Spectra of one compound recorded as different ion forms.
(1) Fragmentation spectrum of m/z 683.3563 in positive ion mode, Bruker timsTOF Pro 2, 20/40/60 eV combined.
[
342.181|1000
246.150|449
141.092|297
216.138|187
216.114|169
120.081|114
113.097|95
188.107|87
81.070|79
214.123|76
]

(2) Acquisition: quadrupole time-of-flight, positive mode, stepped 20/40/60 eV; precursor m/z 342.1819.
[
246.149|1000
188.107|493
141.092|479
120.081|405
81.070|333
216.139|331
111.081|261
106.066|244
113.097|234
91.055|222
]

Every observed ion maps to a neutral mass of 341.1745 from 683.3563 as [2M+H]+; 341.1746 from 342.1819 as [M+H]+.
Formula	C19H23N3O3
Fragments	from the [2M+H]+ precursor, 342.181 C19H24N3O3+; 246.150 C15H20NO2+; 216.138 C14H18NO+; 141.092 C8H13O2+; 113.097 C7H13O+
Smiles	O(C)CCC1(C(=O)Nc2cccc(Cn3cccnc3=O)c2)CCC1
